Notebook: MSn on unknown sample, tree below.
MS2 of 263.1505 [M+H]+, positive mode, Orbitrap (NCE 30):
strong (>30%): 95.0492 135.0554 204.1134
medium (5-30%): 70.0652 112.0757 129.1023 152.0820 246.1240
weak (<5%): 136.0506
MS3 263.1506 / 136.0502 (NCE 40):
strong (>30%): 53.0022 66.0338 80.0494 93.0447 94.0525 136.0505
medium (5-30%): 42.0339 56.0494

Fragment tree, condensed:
C13H19N4O2+, minus C7H13NO gives C6H6N3O+
formula	C13H18N4O2
smiles	Cc1ncc(C(=O)NC2(CC(N)=O)CCC2)c(C)n1
